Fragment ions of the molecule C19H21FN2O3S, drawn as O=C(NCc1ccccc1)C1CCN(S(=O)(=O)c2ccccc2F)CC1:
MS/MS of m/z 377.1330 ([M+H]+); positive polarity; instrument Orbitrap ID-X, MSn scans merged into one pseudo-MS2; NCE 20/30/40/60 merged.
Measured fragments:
65.039 41
75.023 24
91.054 100
113.040 29
123.035 33
158.991 47
188.018 17
242.065 28
